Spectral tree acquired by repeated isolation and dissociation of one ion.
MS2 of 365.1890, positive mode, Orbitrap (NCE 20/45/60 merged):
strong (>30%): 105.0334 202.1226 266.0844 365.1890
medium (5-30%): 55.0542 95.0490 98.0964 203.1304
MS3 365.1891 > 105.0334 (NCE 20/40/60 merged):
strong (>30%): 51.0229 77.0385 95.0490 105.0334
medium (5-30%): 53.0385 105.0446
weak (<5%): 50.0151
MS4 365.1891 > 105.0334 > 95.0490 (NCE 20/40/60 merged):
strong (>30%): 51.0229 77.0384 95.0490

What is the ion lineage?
C19H29N2O3S+ -(C12H24N2O2S)-> C7H5O+
1. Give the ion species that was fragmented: [M+H]+
2. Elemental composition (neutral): C19H28N2O3S
3. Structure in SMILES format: C1(C)CCCCN1S(=O)(=O)c1ccc(C(=O)N2CCCCC2C)cc1
